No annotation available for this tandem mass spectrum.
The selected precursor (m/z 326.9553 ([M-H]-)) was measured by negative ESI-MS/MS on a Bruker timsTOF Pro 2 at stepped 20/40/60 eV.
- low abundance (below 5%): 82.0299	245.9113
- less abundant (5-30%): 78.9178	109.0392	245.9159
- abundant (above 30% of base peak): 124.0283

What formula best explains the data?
C12H10BrClN2O2
Identify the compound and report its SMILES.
O=C(Cc1ccon1)NCc1ccc(Br)cc1Cl
